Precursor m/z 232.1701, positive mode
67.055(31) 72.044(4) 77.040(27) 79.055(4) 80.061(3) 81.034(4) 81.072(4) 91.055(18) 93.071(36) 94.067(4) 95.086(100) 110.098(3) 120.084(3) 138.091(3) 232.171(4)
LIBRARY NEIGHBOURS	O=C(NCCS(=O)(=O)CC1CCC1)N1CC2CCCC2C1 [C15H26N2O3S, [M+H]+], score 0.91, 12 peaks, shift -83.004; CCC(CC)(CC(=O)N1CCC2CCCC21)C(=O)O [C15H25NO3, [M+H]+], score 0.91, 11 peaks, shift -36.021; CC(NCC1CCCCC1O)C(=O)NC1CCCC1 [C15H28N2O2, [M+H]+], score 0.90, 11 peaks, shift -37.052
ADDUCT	[M+H-NH3]+
FORMULA	C15H24N2O
PRECURSOR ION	C15H22NO+
FRAGMENTS	95.086 C7H11+, 93.071 C7H9+, 67.055 C5H7+
GROUPS	amide; primary amine
SMILES	NC1CC2CC(C(=O)NC3CCC=CCC3)CC12
INSTRUMENT	Bruker timsTOF Pro 2
COLLISION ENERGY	40 eV
